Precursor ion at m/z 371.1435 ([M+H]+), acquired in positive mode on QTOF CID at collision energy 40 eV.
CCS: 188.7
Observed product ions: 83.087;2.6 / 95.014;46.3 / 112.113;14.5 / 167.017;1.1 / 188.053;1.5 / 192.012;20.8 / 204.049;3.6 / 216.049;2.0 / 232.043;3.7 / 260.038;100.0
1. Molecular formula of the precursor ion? C20H23N2O3S+
2. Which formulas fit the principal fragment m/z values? 260.038 C13H10NO3S+, 232.043 C12H10NO2S+, 204.049 C11H10NOS+, 192.012 C9H6NO2S+, 112.113 C7H14N+, 95.014 C5H3O2+
3. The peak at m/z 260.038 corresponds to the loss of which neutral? C7H13N
4. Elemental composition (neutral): C20H22N2O3S
5. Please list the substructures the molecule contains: amide, furan, thiophene
6. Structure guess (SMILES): CC1=CC(C)CN(C(=O)c2c(NC(=O)c3ccco3)sc3c2CCC3)C1
